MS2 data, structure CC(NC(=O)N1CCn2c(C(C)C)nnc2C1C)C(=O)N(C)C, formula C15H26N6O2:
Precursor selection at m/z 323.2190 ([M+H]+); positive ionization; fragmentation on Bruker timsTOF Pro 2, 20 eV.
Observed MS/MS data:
mz         Height     label
--------------------------------
143.0820   6          C6H11N2O2+
181.1452   27         C9H17N4+
207.1246   3          C10H15N4O+
250.1669   83         C12H20N5O+
278.1618   10         C13H20N5O2+
323.2197   100        C15H27N6O2+
